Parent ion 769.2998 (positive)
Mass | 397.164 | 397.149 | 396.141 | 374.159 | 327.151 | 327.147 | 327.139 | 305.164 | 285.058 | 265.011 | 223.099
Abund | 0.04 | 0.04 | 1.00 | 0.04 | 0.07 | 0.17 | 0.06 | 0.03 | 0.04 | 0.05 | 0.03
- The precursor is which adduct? [2M+Na]+
- Formula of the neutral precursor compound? C21H19N5O2
- Functional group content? amide; benzene ring; pyridine; pyrazole
- Any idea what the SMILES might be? CCn1ncc2c(C(=O)NCc3ccc(O)nc3)cc(-c3ccccc3)nc21
- MS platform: Bruker timsTOF Pro 2
- Energy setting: stepped 20/40/60 eV
